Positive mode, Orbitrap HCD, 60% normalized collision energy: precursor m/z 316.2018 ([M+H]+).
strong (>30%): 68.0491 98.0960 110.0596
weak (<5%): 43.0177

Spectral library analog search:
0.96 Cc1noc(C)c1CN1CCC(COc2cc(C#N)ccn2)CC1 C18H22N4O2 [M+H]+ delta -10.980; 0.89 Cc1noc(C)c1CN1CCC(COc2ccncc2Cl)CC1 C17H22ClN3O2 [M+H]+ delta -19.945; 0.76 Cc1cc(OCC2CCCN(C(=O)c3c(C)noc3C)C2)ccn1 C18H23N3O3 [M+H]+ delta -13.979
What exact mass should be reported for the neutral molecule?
315.1947
Q: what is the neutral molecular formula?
C18H25N3O2
Assign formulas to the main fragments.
110.0596 C6H8NO+; 98.0960 C6H12N+; 68.0491 C4H6N+; 43.0177 C2H3O+
What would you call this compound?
2-({1-[(3,5-dimethyl-1,2-oxazol-4-yl)methyl]piperidin-4-yl}methoxy)-3-methylpyridine
Suggested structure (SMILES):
o1nc(C)c(CN2CCC(COc3ncccc3C)CC2)c1C
